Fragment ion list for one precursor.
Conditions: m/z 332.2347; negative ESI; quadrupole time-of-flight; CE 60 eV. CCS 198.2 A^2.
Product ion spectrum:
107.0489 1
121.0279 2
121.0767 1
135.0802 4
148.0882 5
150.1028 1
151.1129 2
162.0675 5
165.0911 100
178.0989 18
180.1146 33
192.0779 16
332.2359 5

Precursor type [M-H]-; M(neutral) = 332.2347 + 1.0073 = 333.2420 Da.
Only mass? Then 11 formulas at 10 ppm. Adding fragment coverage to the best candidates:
C19H31N3O2 +1.0 ppm, 100%
C14H32ClN7 +3.6 ppm, 93%
C15H27N9 +9.1 ppm, 92%
Formula C19H31N3O2 matches the most product ion signal (+1.0 ppm, 6 rings plus double bonds).
Assign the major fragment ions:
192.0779 C9H10N3O2-, loss of C10H20
180.1146 C9H14N3O-, loss of C10H16O
178.0989 C9H12N3O-, loss of C10H18O
162.0675 C8H8N3O-, loss of C11H22O
148.0882 C8H10N3-, loss of C11H20O2
Here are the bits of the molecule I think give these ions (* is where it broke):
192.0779 *C(=O)Nc1cc(C2CCCOC2)nn1*
180.1146 *Nc1cc(C2CCCOC2)nn1C
178.0989 *Nc1cc(C2CCCOC2)nn1C
162.0675 *Nc1cc(C2CCCOC2)nn1*
The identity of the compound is Cn1nc(C2CCCOC2)cc1NC(=O)CC1CCCC(C)(C)C1, formula C19H31N3O2.
Stereochemistry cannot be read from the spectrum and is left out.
